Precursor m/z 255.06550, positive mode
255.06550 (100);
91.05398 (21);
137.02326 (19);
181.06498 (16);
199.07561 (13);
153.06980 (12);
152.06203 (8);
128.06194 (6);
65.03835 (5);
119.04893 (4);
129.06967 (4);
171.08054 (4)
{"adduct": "[M+H]+", "formula": "C15H10O4", "class": "Isoflavonoids / Isoflav-2-enes", "np_class": "Shikimates and Phenylpropanoids > Isoflavonoids", "smiles": "O=c1c(-c2ccc(O)cc2)coc2cc(O)ccc12", "name": "daidzein", "reported_from": "Glycine max, Trifolium pratense and others", "instrument": "Orbitrap ID-X", "collision_energy": "NCE 20/60 merged"}
